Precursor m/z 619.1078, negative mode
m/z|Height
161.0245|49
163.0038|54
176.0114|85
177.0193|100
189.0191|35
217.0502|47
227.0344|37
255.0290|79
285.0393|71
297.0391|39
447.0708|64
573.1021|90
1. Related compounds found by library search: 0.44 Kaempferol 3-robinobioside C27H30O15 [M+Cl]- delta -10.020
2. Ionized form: [M+HCOO]-
3. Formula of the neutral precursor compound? C30H22O12
4. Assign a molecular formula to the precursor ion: C31H23O14-
5. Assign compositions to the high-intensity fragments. 573.1021 C30H21O12-, 447.0708 C24H15O9-, 285.0393 C15H9O6-, 255.0290 C14H7O5-, 177.0193 C9H5O4-, 176.0114 C9H4O4-, 163.0038 C8H3O4-, 161.0245 C9H5O3-
6. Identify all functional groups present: lactone; phenol; alcohol; benzene ring
7. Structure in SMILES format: O=C1Oc2cc(O)c3c(c2C12c1c(O)cc(O)cc1OC2c1ccc(O)c(O)c1)OC(c1ccc(O)c(O)c1)C(O)C3
8. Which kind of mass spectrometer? Orbitrap ID-X
9. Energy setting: merged NCE 15/20/60
